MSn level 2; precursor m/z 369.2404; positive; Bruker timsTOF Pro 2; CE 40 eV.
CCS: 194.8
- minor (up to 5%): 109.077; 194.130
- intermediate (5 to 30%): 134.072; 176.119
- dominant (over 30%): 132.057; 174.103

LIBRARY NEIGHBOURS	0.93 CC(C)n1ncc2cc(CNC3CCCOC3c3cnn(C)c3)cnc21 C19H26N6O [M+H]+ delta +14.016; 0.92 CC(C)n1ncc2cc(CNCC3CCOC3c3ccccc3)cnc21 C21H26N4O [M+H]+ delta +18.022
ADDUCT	[M+H]+
NEUTRAL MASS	368.2325
FORMULA	C20H28N6O
GROUPS	secondary amine, pyridine, pyrazole
NAME	(2R,3S)-2-(1-ethyl-1H-pyrazol-4-yl)-N-{[1-(propan-2-yl)-1H-pyrazolo[3,4-b]pyridin-5-yl]methyl}oxan-3-amine
SMILES	c1c(C2OCCCC2NCc2cnc3c(cnn3C(C)C)c2)cnn1CC
